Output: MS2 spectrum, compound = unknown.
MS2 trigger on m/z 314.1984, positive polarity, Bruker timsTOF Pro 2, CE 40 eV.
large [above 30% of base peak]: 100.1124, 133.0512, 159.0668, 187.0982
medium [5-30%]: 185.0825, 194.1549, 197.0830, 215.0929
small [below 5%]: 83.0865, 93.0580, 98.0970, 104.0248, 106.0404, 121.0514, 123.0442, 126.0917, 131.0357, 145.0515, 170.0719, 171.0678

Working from [M+H]+: M = 314.1984 - 1.0073 = 313.1911 Da.
My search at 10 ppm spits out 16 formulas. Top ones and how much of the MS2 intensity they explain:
C15H28N3O2P -2.5 ppm, 99%
C17H23N5O +2.8 ppm, 100%
C16H27NO5 +7.0 ppm, 98%
Most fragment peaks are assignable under C17H23N5O, so it is kept (+2.8 ppm, RDBE 9).
Identify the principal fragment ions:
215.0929 C11H11N4O+, loss of C6H13N
187.0982 C10H11N4+, loss of C7H13NO
159.0668 C8H7N4+, loss of C9H17NO
133.0512 C6H5N4+, loss of C11H19NO
100.1124 C6H14N+, loss of C11H10N4O
Substructures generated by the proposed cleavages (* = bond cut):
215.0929 *C(=O)C1CCN(c2cnc(C#N)cn2)CC1
187.0982 *C1CCN(c2cnc(C#N)cn2)CC1
100.1124 *N1CCCC(C)C1
Answer: C17H23N5O, CC1CCCN(C(=O)C2CCN(c3cnc(C#N)cn3)CC2)C1
